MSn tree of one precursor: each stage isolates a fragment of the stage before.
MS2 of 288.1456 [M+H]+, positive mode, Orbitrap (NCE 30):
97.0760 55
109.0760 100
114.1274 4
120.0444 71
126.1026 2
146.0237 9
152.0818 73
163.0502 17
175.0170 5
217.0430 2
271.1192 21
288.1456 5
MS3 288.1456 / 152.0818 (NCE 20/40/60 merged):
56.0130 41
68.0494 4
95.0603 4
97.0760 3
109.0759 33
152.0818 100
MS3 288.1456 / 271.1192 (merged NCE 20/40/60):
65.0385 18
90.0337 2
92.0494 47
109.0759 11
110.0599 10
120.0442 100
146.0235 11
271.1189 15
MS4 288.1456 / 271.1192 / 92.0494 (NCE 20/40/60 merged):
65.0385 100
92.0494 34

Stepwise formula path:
C14H18N5O2+, minus C7H8N2O gives C7H10N3O+
C14H18N5O2+, minus H3N gives C14H15N4O2+, minus C8H9N3O2 gives C6H6N+
{"formula": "C14H17N5O2", "smiles": "Cc1cc(CNC(=O)Nc2ccc(C(N)=O)cc2)n(C)n1"}
